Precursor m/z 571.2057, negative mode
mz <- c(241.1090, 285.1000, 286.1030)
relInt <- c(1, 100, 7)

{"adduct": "[2M-H]-", "neutral_mass": "286.1066", "formula": "C14H14N4O3", "name": "3-{3-methyl-5H,6H,7H,8H-[1,2,4]triazolo[4,3-a]pyrazine-7-carbonyl}benzoic acid", "smiles": "Cc1nnc2n1CCN(C(=O)c1cccc(C(=O)O)c1)C2", "instrument": "Bruker timsTOF Pro 2", "collision_energy": "20 eV", "ccs": "237.7"}
